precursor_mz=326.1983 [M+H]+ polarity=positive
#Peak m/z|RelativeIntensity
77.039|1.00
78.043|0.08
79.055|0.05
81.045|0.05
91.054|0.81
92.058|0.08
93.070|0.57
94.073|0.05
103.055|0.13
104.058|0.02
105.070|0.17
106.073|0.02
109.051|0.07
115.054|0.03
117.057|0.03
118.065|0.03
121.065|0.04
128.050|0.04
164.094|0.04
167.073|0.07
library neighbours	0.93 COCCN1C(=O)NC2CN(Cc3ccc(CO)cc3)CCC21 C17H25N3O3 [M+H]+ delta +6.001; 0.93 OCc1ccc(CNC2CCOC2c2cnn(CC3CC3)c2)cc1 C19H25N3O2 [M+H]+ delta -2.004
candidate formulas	C10H25ClFN9 (+1.5 ppm), C18H23N5O (+2.3 ppm), C13H29FN3O3P (-6.3 ppm); 21 CHNOPSFCl formulas within 10 ppm
formula	C18H23N5O
precursor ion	C18H24N5O+
fragments	164.094 C7H10N5+, 121.065 C8H9O+, 105.070 C8H9+, 103.055 C8H7+, 93.070 C7H9+, 91.054 C7H7+, 79.055 C6H7+, 77.039 C6H5+
diagnostic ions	91.054 = benzyl/tropylium; 77.039 = phenyl
smiles	Cc1nc2ncnn2c(NCc2ccccc2COC(C)C)c1C
name	5,6-dimethyl-N-({2-[(propan-2-yloxy)methyl]phenyl}methyl)-[1,2,4]triazolo[1,5-a]pyrimidin-7-amine
instrument	Bruker timsTOF Pro 2
collision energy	60 eV
ccs	177.1
